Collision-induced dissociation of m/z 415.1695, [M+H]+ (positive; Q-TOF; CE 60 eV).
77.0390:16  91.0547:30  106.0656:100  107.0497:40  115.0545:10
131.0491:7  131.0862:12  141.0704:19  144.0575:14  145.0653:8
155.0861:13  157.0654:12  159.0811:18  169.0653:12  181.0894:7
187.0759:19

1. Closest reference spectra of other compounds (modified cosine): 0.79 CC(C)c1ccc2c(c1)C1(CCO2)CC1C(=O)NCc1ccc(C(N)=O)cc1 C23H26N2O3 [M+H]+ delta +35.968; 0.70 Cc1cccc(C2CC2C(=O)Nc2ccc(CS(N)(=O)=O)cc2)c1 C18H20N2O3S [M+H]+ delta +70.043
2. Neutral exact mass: 414.1613
3. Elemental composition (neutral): C22H26N2O4S
4. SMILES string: CC(C)c1ccc2c(c1)C1(CCO2)CC1C(=O)NCc1ccc(S(N)(=O)=O)cc1
